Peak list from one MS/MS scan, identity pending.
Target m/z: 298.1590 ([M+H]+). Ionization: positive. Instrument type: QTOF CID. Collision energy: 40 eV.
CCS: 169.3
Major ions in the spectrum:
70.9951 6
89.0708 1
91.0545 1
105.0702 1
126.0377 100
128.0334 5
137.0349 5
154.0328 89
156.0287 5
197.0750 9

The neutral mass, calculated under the [M+H]+ assumption, is 298.1590 - 1.0073 = 297.1517 Da.
Against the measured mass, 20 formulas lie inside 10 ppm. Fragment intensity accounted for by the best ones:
C14H23N3O2S +2.1 ppm, 95%
C13H25ClFNO3 +3.4 ppm, 4%
C12H25FNO4P +4.0 ppm, 4%
Assigning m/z 126.0377 as C6H8NS+ works for C14H23N3O2S; the same peak has no subformula in C13H25ClFNO3.
The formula C14H23N3O2S best accounts for the observed fragments, at +2.1 ppm and RDBE 5.
Interpretation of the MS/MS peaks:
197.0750 C9H13N2OS+, loss of C5H11NO
154.0328 C7H8NOS+, loss of C7H16N2O
126.0377 C6H8NS+, loss of C8H16N2O2
Explained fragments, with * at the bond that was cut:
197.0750 *C(C)NC(=O)Cc1csc(CC)n1
154.0328 *C(=O)Cc1csc(CC)n1
126.0377 *Cc1csc(CC)n1
The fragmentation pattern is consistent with CCc1nc(CC(=O)NC(C)C(=O)NC(C)(C)C)cs1, formula C14H23N3O2S.
